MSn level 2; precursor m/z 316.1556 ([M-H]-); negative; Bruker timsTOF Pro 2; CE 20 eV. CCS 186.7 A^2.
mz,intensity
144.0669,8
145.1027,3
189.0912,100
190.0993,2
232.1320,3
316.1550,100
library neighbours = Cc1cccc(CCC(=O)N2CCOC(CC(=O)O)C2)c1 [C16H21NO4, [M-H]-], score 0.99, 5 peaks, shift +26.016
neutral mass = 317.1627
candidate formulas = C18H23NO4 (+0.5 ppm), C19H24FNS (+4.8 ppm), C14H19N7O2 (+9.0 ppm); 26 CHNOPSFCl formulas within 10 ppm
formula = C18H23NO4
fragments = 189.0912 C12H13O2-, 144.0669 C6H10NO3-
smiles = O=C(O)CC1CN(C(=O)CC2CCCc3ccccc32)CCO1
